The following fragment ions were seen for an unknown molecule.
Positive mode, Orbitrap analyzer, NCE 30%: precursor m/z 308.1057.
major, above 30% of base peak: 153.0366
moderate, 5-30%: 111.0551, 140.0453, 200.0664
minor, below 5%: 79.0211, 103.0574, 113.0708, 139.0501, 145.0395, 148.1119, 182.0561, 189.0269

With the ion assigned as [M+H]+, the free molecule has mass 308.1057 - 1.0073 = 307.0984.
23 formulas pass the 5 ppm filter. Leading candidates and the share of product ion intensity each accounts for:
C9H18ClN7OS +0.7 ppm, 78%
C8H18N7O2PS +1.3 ppm, 87%
C11H15F2N3O5 +1.5 ppm, 26%
C14H17N3O3S -2.1 ppm, 89%
C9H17F4N3O2S +2.2 ppm, 15%
Candidate C14H17N3O3S preferred (-2.1 ppm, RDBE 8); candidates such as C8H18N7O2PS achieve the same coverage only with more heteroatom kinds.
Fragment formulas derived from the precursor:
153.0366 C8H9OS+, loss of C6H9N3O2
140.0453 C5H6N3O2+, loss of C9H12OS
111.0551 C5H7N2O+, loss of C9H11NO2S
With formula C14H17N3O3S, the structure that explains the spectrum is CCc1sc(C(=O)N2CCN3C(=O)NC(=O)C3C2)cc1C.
